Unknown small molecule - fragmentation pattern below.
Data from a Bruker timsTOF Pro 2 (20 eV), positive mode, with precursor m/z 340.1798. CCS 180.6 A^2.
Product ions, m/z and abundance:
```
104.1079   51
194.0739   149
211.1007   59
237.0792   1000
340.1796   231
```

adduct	[M+H]+
formula	C17H26ClN3O2
smiles	CC(CO)C(C)NC(=O)NC1CCCN(c2ccccc2Cl)C1
name	1-[1-(2-chlorophenyl)piperidin-3-yl]-3-(4-hydroxy-3-methylbutan-2-yl)urea
